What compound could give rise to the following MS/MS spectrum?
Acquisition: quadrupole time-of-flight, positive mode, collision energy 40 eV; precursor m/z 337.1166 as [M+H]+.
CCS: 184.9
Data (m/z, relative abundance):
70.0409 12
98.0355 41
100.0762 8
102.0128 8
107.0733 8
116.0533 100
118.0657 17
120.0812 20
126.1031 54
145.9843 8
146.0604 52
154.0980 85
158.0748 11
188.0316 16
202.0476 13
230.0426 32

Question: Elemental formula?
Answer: C15H20N4OS2
Question: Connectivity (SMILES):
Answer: C(=O)(CSc1nnc(NCC(C)C)s1)Nc1ccccc1C
